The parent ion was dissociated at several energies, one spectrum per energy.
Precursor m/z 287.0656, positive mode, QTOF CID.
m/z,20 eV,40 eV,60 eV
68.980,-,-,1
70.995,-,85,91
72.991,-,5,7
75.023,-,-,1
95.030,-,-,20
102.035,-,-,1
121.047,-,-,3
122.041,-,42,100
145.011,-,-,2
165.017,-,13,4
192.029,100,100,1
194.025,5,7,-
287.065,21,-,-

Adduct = [M+H]+
Fragments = 192.029 C10H7FNS+, 95.030 C6H4F+
Formula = C15H11FN2OS
Smiles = Fc1ccc(-c2nc(COc3ccccn3)cs2)cc1
